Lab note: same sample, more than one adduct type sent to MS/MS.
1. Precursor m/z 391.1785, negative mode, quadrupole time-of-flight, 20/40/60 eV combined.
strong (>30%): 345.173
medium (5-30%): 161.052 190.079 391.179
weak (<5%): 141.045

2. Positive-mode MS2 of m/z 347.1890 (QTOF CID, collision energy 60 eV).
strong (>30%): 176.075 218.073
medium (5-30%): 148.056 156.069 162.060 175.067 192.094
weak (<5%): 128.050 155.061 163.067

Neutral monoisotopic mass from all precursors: 346.1803 from 391.1785 as [M+HCOO]-; 346.1817 from 347.1890 as [M+H]+.
{"formula": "C18H23FN4O2", "fragments": "from the [M+H]+ precursor, 218.073 C11H9FN3O+, 192.094 C10H11FN3+, 176.075 C10H9FN2+, 175.067 C10H8FN2+, 162.060 C9H7FN2+", "smiles": "O=C(NCc1ccc(-n2ccnc2)c(F)c1)NC1CCC(CO)CC1"}
